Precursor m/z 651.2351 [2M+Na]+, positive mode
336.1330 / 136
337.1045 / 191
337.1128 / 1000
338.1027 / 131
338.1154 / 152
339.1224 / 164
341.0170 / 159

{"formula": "C15H17F3N2O2", "instrument": "Bruker timsTOF Pro 2", "collision_energy": "40 eV", "ccs": "233.3"}
